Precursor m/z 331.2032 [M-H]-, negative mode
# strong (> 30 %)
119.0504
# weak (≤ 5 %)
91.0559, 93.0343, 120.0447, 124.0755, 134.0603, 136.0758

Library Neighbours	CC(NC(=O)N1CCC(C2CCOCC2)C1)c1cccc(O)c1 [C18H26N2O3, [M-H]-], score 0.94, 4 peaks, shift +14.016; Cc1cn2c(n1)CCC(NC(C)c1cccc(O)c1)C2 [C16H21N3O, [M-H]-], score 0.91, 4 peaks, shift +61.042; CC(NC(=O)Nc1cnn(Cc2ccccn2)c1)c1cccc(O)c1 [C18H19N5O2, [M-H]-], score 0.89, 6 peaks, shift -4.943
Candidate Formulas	C12H28N8OS (-0.6 ppm), C19H28N2O3 (+1.5 ppm), C17H25FN6 (-6.0 ppm), C19H28F4 (-6.7 ppm), C19H31ClF2 (+6.7 ppm); 18 CHNOPSFCl formulas within 10 ppm
Formula	C19H28N2O3
Fragments	119.0504 C8H7O-, 93.0343 C6H5O-
Smiles	CC(NC(=O)CC1(N2CCOCC2)CCCC1)c1cccc(O)c1
Instrument	Bruker timsTOF Pro 2
Collision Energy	60 eV
Ccs	180.6
